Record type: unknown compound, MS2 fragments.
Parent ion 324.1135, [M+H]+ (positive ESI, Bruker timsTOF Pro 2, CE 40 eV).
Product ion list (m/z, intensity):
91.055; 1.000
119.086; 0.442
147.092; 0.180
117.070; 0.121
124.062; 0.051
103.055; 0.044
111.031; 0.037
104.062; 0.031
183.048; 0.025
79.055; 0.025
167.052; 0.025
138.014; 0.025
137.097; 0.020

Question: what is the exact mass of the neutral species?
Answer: 323.1052
Question: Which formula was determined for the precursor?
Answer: C13H18N5O3S+
Question: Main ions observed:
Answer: 124.062 C4H6N5+; 119.086 C9H11+; 117.070 C9H9+; 103.055 C8H7+; 91.055 C7H7+
Question: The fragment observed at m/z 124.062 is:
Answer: C4H6N5+
Question: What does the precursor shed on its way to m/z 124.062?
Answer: C9H12O3S
Question: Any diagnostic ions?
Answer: 91.055 = benzyl/tropylium
Question: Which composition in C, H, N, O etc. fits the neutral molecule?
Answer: C13H17N5O3S
Question: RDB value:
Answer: 8
Question: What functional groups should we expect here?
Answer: amide, aniline nitrogen, sulfonamide, benzene ring
Question: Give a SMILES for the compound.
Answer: CCCc1ccc(S(=O)(=O)Nc2[nH]nnc2C(=O)NC)cc1
